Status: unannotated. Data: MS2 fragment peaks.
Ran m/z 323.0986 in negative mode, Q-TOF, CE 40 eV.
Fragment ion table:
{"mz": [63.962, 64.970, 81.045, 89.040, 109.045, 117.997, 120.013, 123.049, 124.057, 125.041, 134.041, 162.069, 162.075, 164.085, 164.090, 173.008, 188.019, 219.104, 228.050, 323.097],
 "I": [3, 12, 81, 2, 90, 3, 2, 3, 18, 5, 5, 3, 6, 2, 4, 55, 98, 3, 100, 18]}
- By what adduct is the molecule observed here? [M-H]-
- The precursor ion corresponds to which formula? C14H16FN4O2S-
- Which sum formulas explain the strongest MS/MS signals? 188.019 C7H7FNO2S-; 173.008 C7H6FO2S-; 109.045 C7H6F-; 81.045 C4H5N2-; 64.970 HO2S-; 63.962 O2S-
- Label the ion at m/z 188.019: C7H7FNO2S-
- Product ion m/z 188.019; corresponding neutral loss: C7H9N3
- Neutral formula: C14H17FN4O2S
- Which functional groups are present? sulfonamide, benzene ring, aryl fluoride
- Give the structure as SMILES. Cc1c(F)cccc1S(=O)(=O)NCc1nnc(C)n1C1CC1
- What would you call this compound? N-[(4-cyclopropyl-5-methyl-4H-1,2,4-triazol-3-yl)methyl]-3-fluoro-2-methylbenzene-1-sulfonamide
